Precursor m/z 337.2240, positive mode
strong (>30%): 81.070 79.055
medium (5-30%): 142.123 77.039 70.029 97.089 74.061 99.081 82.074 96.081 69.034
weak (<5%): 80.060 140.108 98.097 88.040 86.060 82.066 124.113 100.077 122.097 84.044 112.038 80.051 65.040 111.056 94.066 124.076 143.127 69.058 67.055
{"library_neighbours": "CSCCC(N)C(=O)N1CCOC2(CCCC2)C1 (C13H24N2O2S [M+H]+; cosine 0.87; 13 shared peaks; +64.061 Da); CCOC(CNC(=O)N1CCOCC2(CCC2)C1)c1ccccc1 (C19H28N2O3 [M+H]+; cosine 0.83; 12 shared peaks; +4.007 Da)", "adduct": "[M+H]+", "candidate_formulas": "C17H28N4O3 (+1.7 ppm), C16H33ClN2O3 (-3.7 ppm), C13H24N10O (+9.7 ppm); 19 CHNOPSFCl formulas within 10 ppm", "formula": "C17H28N4O3", "rdbe": "6", "smiles": "C1CN(C(=O)NCCCc2nc(C(C)C)no2)CC2(CCCC2)O1", "name": "N-{3-[3-(propan-2-yl)-1,2,4-oxadiazol-5-yl]propyl}-6-oxa-9-azaspiro[4.5]decane-9-carboxamide", "instrument": "Bruker timsTOF Pro 2", "collision_energy": "60 eV", "ccs": "185.1"}
